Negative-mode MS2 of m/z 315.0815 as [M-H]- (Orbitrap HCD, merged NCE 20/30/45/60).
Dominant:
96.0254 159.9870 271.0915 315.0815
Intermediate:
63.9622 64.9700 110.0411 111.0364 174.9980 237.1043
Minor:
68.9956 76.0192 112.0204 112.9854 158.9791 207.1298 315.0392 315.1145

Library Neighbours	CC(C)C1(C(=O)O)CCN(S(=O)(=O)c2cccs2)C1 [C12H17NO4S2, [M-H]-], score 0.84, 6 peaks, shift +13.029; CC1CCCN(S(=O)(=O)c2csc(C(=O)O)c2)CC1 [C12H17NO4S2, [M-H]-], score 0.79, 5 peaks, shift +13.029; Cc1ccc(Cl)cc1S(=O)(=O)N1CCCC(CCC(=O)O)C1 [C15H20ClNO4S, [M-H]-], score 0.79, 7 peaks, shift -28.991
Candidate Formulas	C13H17FN2O4S (-1.7 ppm), C16H16N2O3S (+1.9 ppm), C14H21O4PS (-3.3 ppm); 32 CHNOPSFCl formulas within 5 ppm
Formula	C13H17FN2O4S
Fragments	271.0915 C12H16FN2O2S-, 174.9980 C5H4FN2O2S-, 159.9870 C5H3FNO2S-, 96.0254 C5H3FN-, 64.9700 HO2S-, 63.9622 O2S-
Smiles	CCC1(C(=O)O)CCN(S(=O)(=O)c2cncc(F)c2)CC1
